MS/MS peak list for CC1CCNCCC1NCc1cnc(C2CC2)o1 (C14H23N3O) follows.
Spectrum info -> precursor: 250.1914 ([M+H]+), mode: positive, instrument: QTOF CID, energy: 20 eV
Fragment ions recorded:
250.1927/10.1 "C14H24N3O+"
233.1658/5.4 "C14H21N2O+"
122.0607/100.0 "C7H8NO+"
112.1127/69.9 "C7H14N+"
94.0663/3.6 "C6H8N+"
CCS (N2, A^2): 162.7
